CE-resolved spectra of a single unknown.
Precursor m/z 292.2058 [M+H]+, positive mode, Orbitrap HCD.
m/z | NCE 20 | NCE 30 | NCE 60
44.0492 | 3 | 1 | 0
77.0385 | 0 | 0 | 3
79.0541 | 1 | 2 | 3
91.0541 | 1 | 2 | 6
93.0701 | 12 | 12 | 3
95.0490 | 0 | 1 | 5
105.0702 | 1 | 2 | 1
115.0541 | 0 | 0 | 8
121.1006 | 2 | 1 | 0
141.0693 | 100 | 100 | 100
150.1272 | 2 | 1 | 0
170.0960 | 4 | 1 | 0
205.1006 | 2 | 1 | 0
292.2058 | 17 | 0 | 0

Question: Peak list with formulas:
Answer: 141.0693 C11H9+; 93.0701 C7H9+
Question: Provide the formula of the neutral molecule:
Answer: C21H25N
Question: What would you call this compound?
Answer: terbinafine
Question: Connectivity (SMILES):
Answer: CN(CC=CC#CC(C)(C)C)Cc1cccc2ccccc12
